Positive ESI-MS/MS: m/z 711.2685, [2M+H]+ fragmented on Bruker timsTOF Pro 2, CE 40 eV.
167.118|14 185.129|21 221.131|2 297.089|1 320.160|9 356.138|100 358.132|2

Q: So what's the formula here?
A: C16H22ClN3O4
Q: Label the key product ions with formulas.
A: 356.138 C16H23ClN3O4+, 185.129 C9H17N2O2+, 167.118 C9H15N2O+
Q: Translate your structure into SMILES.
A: C(Cc1c(C)noc1Cl)C(=O)N1CC2COCCC2(C(=O)NC)C1
